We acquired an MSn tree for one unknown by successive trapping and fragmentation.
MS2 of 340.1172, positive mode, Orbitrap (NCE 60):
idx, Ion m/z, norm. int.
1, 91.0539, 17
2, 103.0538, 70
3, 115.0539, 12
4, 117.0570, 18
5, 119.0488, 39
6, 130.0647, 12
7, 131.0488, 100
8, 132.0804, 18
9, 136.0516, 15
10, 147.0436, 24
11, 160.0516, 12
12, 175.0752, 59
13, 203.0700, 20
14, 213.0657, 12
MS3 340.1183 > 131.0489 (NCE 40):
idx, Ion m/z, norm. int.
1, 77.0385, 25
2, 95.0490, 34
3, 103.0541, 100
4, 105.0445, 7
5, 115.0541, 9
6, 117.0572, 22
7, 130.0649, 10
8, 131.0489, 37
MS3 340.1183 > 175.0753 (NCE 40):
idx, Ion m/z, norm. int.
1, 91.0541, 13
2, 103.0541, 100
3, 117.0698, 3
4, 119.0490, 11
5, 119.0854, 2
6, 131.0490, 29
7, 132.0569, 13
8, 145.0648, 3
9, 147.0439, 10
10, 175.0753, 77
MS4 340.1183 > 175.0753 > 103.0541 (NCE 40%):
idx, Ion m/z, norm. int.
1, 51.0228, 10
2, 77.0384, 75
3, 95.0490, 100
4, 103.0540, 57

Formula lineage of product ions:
C19H18NO5+ -(C10H11NO4)-> C9H7O+
C19H18NO5+ -(C8H7NO3)-> C11H11O2+ -(C3H4O2)-> C8H7+
adduct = [M+H]+
formula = C19H17NO5
smiles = OC(=O)c1ccc(NC(=O)C2CC2c2ccc3c(c2)OCCO3)cc1
